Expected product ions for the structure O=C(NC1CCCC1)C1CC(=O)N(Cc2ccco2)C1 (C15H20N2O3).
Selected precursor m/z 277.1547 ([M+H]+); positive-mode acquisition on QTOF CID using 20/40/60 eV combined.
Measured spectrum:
[81.034, 100] (C5H5O+); [82.065, 2] (C5H8N+); [84.044, 2] (C4H6NO+); [94.030, 3] (C5H4NO+); [98.060, 3] (C5H8NO+); [112.040, 41] (C5H6NO2+); [123.056, 5] (C6H7N2O+); [141.067, 17] (C6H9N2O2+); [180.103, 41] (C10H14NO2+); [209.129, 62] (C11H17N2O2+); [277.153, 8]
Ion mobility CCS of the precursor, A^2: 168.9
